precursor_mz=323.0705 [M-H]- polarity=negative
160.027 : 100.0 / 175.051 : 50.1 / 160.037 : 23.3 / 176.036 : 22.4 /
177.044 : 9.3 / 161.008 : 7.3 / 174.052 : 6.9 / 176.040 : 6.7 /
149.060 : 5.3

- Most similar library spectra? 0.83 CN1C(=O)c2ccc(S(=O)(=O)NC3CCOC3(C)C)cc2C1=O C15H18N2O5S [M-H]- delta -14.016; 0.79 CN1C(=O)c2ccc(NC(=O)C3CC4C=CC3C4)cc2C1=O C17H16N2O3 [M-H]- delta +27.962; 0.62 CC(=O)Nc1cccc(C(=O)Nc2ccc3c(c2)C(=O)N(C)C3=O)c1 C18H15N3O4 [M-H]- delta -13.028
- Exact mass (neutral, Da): 324.0780
- Formulas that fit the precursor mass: C14H16N2O5S (-0.7 ppm), C16H17ClO5 (+4.1 ppm), C9H20Cl2F2N4S (+7.4 ppm); 87 CHNOPSFCl formulas within 10 ppm
- Based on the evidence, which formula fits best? C14H16N2O5S
- Deduced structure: O=C1c2ccc(S(=O)(=O)NC3CCCC3O)cc2C(=O)N1C
- Instrument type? Bruker timsTOF Pro 2
- Collision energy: 60 eV
- CCS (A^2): 173.0
